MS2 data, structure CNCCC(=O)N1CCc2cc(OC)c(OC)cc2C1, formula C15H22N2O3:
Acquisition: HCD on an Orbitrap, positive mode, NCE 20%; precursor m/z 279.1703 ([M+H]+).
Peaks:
44.0495[4] = C2H6N+|100.1117[2]|165.0913[2] = C10H13O2+|194.1178[38] = C11H16NO2+|236.1285[100] = C13H18NO3+|248.1285[15] = C14H18NO3+|279.1710[44] = C15H23N2O3+
